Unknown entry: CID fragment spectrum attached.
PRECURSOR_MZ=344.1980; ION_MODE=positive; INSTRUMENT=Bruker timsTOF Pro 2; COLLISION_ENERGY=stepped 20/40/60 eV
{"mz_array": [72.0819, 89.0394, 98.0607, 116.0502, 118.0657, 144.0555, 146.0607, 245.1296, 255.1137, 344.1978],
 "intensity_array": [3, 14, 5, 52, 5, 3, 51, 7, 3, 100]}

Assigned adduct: [M+H]+. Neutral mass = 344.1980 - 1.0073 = 343.1907 Da.
Tolerance 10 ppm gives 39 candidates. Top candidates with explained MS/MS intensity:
C12H25N9OS +1.3 ppm, 96%
C19H25N3O3 +3.3 ppm, 96%
C13H26N7O2P +6.3 ppm, 96%
C12H22FN9O2 +7.8 ppm, 96%
C24H25NO -8.4 ppm, 89%
Parsimony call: C19H25N3O3 (+3.3 ppm, RDBE 9) beats C12H25N9OS, which covers the fragments equally but needs more heteroatom kinds.
Breaking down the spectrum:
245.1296 C14H17N2O2+, loss of C5H9NO
146.0607 C9H8NO+, loss of C10H18N2O2
116.0502 C8H6N+, loss of C11H20N2O3
98.0607 C5H8NO+, loss of C14H18N2O2
89.0394 C7H5+, loss of C12H21N3O3
Verdict: COc1ccc(C#N)cc1CN1CCCC(O)(C(=O)N2CCCC2)C1 (formula C19H25N3O3).
Be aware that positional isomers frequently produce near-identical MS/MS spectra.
